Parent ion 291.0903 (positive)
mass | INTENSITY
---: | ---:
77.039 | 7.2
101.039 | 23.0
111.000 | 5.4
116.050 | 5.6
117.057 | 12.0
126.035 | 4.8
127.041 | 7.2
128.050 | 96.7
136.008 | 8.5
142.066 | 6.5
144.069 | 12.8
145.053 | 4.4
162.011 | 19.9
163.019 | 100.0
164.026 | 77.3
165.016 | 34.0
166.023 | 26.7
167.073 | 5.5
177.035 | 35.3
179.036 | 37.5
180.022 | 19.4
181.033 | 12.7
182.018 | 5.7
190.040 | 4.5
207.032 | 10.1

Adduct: [M+H]+
Formula: C15H15ClN2O2
Fragments: 179.036 C9H8ClN2+, 164.026 C9H7ClN+, 162.011 C9H5ClN+, 144.069 C9H8N2+, 128.050 C9H6N+
Diagnostic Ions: 77.039 = phenyl
Groups: amide; alcohol; benzene ring; pyridine; aryl chloride
Smiles: c1(C(=O)NC2CCCC2O)ccnc2cc(Cl)ccc12
Instrument: Bruker timsTOF Pro 2
Collision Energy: 60 eV
Ccs: 169.7
